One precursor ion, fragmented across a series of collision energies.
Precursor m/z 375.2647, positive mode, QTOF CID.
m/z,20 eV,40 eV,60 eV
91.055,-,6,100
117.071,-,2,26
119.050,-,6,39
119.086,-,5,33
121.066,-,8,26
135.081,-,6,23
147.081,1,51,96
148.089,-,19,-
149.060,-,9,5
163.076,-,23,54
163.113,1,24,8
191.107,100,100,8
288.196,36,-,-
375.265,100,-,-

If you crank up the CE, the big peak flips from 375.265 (C22H35N2O3+) to 91.055 (C7H7+).
- Which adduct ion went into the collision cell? [M+H]+
- Top-ranked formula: C22H34N2O3
- Canonical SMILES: CCOc1cc2c(cc1CN1CCC(CN3CCOCC3)CC1)OC(C)C2
